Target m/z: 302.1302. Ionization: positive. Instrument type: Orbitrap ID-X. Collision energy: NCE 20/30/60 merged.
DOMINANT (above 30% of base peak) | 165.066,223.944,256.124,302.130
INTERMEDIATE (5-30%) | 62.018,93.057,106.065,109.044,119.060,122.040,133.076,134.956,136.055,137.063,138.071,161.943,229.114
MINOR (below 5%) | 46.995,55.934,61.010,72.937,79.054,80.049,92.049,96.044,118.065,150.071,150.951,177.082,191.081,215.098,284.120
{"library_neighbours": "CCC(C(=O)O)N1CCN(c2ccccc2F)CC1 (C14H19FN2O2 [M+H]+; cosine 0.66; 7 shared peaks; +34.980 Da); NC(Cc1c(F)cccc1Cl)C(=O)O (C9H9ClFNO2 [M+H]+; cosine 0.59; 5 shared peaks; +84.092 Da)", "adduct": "[M+H]+", "candidate_formulas": "C16H16FN3O2 (+0.9 ppm), C9H16FN9S (-1.4 ppm), C8H20FN5O4S (+3.1 ppm); 17 CHNOPSFCl formulas within 5 ppm", "formula": "C16H16FN3O2", "groups": "carboxylic acid; aniline nitrogen; benzene ring; pyridine; piperazine; aryl fluoride", "smiles": "O=C(O)c1cccc(N2CCN(c3ccc(F)cc3)CC2)n1"}
